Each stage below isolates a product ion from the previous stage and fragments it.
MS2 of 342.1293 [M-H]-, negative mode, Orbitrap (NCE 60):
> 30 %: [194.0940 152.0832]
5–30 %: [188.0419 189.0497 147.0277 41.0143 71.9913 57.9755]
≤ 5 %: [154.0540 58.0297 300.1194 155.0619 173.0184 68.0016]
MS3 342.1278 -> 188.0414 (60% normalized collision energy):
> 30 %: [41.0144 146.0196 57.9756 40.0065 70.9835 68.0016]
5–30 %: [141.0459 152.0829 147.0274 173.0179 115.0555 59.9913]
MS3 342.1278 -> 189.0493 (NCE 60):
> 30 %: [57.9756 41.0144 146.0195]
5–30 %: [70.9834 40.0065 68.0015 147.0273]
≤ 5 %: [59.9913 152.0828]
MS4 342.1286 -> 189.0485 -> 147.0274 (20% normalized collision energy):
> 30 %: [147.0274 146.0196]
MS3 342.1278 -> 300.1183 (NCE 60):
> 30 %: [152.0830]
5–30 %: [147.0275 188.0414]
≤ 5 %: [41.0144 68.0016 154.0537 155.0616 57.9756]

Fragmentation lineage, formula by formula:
C18H20N3O2S- -(C8H12NO2)-> C10H8N2S-
C18H20N3O2S- -(C8H11NO2)-> C10H9N2S- -(CH2N2)-> C9H7S-
C18H20N3O2S- -(C2H2O)-> C16H18N3OS-
FORMULA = C18H21N3O2S
SMILES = CC(=O)N1CCC(C(=O)Nc2nc(-c3ccccc3C)cs2)CC1
